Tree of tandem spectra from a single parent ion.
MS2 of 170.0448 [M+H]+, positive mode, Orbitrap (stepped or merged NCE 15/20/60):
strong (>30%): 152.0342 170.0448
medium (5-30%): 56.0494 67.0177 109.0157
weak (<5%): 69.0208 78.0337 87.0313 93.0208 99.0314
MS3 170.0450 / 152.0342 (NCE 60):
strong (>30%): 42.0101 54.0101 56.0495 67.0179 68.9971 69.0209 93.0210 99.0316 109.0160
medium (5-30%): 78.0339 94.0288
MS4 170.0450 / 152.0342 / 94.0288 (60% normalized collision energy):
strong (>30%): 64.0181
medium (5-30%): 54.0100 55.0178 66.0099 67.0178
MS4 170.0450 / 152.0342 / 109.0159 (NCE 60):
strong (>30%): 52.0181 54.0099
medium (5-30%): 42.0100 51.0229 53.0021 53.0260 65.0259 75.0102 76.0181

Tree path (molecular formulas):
C7H8NO4+, minus H2O gives C7H6NO3+, minus C2H2O2 gives C5H4NO+
C7H8NO4+, minus H2O gives C7H6NO3+, minus C2H3O gives C5H3NO2+
- Chemical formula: C7H7NO4
- Any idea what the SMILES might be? COc1cc[nH]c(=O)c1C(=O)O
